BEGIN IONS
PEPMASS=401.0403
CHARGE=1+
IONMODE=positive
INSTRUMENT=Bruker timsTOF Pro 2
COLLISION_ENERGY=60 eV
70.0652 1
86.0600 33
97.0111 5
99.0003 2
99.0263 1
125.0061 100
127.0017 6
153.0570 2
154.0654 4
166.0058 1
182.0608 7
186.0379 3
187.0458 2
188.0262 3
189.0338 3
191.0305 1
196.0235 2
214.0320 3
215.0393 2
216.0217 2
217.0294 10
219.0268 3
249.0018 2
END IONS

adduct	[M+H]+
neutral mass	400.0318
precursor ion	C16H18ClN2O4S2+
fragments	125.0061 C6H5OS+; 97.0111 C5H5S+; 86.0600 C4H8NO+
formula	C16H17ClN2O4S2
rdbe	9
groups	amide, sulfonamide, benzene ring, morpholine, thiophene, aryl chloride
smiles	Cc1ccc(C(=O)Nc2ccc(Cl)c(S(=O)(=O)N3CCOCC3)c2)s1
